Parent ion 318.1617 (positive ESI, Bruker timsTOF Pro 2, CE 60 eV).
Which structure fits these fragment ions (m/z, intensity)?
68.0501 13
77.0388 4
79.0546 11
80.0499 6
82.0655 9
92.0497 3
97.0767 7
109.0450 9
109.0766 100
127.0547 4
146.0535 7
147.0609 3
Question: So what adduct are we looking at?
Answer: [M+H-H2O]+
Question: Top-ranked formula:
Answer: C20H21N3O2
Question: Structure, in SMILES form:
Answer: O=C(NCC(=O)N1CCN(C2CC2)c2ccccc21)c1ccccc1
Question: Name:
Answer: N-[2-(4-cyclopropyl-1,2,3,4-tetrahydroquinoxalin-1-yl)-2-oxoethyl]benzamide
